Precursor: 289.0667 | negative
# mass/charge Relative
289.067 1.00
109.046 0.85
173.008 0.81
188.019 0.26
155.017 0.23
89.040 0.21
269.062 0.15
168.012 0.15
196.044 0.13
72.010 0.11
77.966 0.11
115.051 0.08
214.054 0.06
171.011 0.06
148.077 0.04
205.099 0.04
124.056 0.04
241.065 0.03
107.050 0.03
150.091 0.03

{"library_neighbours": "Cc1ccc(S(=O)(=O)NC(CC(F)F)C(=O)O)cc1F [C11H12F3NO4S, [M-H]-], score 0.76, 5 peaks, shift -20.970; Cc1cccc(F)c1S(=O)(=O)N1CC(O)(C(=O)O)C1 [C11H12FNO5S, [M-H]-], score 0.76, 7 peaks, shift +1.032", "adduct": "[M-H]-", "candidate_formulas": "C11H21ClF2S2 (-0.5 ppm), C11H15FN2O4S (+1.1 ppm), C14H11F5O (+3.3 ppm), C10H18Cl2F2N2O (-8.4 ppm); 58 CHNOPSFCl formulas within 10 ppm", "formula": "C11H15FN2O4S", "smiles": "Cc1ccc(S(=O)(=O)NCC(=O)NCCO)c(F)c1", "name": "2-(2-fluoro-4-methylbenzenesulfonamido)-N-(2-hydroxyethyl)acetamide", "instrument": "Bruker timsTOF Pro 2", "collision_energy": "20/40/60 eV combined", "ccs": "164.0"}
